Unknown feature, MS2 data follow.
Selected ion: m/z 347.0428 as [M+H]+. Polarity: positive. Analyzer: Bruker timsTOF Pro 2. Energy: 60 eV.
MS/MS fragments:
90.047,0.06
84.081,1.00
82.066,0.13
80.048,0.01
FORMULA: C13H19BrN2O2S
SMILES: Cc1c(Br)cccc1S(=O)(=O)N(C)C1CCNCC1
